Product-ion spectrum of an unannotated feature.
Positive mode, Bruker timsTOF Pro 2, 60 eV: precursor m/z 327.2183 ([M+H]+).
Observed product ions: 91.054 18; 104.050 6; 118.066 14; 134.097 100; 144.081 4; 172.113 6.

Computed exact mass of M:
326.2107
Ion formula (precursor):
C19H27N4O+
Give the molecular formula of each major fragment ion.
172.113 C12H14N+; 134.097 C9H12N+; 118.066 C8H8N+; 104.050 C7H6N+; 91.054 C7H7+
Neutral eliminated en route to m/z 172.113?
C7H13N3O
Which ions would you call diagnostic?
91.054 = benzyl/tropylium
Write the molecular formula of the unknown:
C19H26N4O
Compound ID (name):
2-(dimethylamino)-1-[3-(4-methyl-1H-pyrazol-1-yl)piperidin-1-yl]-2-phenylethan-1-one
What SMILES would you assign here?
C1CC(n2cc(C)cn2)CN(C(=O)C(c2ccccc2)N(C)C)C1
